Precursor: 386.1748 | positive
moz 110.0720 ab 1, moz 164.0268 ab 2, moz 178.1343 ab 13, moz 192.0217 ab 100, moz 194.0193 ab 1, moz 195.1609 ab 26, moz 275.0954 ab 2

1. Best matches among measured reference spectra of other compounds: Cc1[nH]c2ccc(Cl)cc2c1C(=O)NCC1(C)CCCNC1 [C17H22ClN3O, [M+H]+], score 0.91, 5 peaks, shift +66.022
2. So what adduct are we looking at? [M+H]+
3. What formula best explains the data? C20H24ClN5O
4. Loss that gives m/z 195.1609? C10H6ClNO
5. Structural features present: amide, benzene ring, indole, piperidine, pyrazole, aryl chloride
6. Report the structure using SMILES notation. O=C(NC1CCCN(c2cc(C)nn2C)C1)c1c(C)[nH]c2ccc(Cl)cc12
7. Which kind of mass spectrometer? Bruker timsTOF Pro 2
8. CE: 40 eV
9. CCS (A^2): 184.9
